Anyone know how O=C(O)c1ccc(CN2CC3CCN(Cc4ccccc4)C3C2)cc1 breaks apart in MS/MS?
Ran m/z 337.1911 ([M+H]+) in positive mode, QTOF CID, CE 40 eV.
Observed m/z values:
82.0651 4 / 91.0545 100 / 107.0495 7 / 111.0920 4 / 135.0444 51 / 158.0962 10 / 164.0711 5 / 172.1128 6 / 174.1278 5 / 186.1279 7 / 202.0856 2 / 228.1022 2 / 230.1174 6 / 245.1285 12 / 335.1763 5 / 337.1906 6
